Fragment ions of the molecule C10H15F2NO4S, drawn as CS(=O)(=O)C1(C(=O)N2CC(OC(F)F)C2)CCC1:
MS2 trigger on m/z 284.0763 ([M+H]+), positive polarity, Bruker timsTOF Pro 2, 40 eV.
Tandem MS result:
71.050 / 100 "C4H7O+"; 81.034 / 19; 83.050 / 18 "C5H7O+"; 99.044 / 17; 101.041 / 15; 110.060 / 33 "C6H8NO+"; 176.089 / 17 "C8H12F2NO+"; 204.083 / 22 "C9H12F2NO2+"
CCS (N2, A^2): 156.6
